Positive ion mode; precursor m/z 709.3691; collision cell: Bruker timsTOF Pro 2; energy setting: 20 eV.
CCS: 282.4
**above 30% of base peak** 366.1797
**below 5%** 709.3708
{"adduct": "[2M+Na]+", "formula": "C19H25N3O3", "fragments": "366.1797 C19H25N3NaO3+"}
